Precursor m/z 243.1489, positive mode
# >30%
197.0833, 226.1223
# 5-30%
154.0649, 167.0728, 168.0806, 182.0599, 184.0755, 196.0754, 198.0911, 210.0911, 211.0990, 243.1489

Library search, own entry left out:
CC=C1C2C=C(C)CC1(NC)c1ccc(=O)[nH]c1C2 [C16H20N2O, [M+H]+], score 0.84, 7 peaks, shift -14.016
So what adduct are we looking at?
[M+H]+
Give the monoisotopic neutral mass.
242.1419
What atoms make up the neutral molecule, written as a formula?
C15H18N2O
Major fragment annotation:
226.1223 C15H16NO+, 211.0990 C14H13NO+, 210.0911 C14H12NO+, 198.0911 C13H12NO+, 197.0833 C13H11NO+, 196.0754 C13H10NO+, 184.0755 C12H10NO+, 154.0649 C11H8N+
Neutral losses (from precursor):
H3N (ammonia) to 226.1223
Biosynthetic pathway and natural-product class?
Alkaloids > Pseudoalkaloids > Terpenoid alkaloids
Output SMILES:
CC=C1C2C=C(C)CC1(N)c1ccc(=O)[nH]c1C2
Common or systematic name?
Huperzine A
Occurrence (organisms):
Huperzia serrata, Phlegmariurus varius, Huperzia selago, Phlegmariurus yunnanensis and 17 more
Instrument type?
Orbitrap ID-X, MSn scans merged into one pseudo-MS2
Which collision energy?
merged NCE 20/30/40/60
